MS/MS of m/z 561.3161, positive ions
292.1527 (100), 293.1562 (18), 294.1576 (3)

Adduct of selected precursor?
[2M+Na]+
Proposed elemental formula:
C14H23NO4
Identify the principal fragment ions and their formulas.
292.1527 C14H23NNaO4+
Sum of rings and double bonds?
4
Which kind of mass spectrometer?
Bruker timsTOF Pro 2
Collision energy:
stepped 20/40/60 eV
Collision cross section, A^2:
223.4
